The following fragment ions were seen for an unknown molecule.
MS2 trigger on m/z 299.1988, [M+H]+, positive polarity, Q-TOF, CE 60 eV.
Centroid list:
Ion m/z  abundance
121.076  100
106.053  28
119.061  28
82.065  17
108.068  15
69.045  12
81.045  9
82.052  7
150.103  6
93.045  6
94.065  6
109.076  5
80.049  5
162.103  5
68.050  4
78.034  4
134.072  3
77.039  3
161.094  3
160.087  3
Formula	C16H22N6
Smiles	c1(C2CC2)nnc(CN2CCCC2c2ncc[nH]2)n1C1CC1
